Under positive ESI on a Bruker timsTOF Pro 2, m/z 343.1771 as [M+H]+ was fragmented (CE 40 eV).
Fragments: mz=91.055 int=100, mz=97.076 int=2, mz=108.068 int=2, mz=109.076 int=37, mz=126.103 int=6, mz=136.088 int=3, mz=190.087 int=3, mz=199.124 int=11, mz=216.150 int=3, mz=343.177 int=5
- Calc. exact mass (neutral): 342.1692
- Which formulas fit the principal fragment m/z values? 199.124 C13H15N2+; 136.088 C7H10N3+; 126.103 C6H12N3+; 109.076 C6H9N2+; 91.055 C7H7+
- Notable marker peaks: 91.055 = benzyl/tropylium
- Formula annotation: C18H22N4O3
- What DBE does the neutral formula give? 10
- Please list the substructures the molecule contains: amide, lactam, benzene ring, morpholine, imidazole
- Identify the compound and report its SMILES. Cn1ccnc1CCNC(=O)C1COCC(=O)N1Cc1ccccc1
- Putative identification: 4-benzyl-N-[2-(1-methyl-1H-imidazol-2-yl)ethyl]-5-oxomorpholine-3-carboxamide
